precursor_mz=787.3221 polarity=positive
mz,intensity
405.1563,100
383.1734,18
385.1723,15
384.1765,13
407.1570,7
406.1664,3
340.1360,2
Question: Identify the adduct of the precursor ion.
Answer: [2M+Na]+
Question: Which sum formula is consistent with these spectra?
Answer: C19H27ClN2O4
Question: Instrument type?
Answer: Bruker timsTOF Pro 2
Question: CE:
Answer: 20/40/60 eV combined
Question: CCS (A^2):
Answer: 260.4
